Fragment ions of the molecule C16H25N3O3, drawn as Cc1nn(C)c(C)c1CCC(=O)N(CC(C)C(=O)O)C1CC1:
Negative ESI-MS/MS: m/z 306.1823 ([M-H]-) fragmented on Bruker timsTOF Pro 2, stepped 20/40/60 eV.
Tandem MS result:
strong (>30%): 142.0872 [C7H12NO2-] 220.1452 [C12H18N3O-]
medium (5-30%): 306.1825 [C16H24N3O3-] 163.0870 [C9H11N2O-]
weak (<5%): 73.0294 [C3H5O2-]
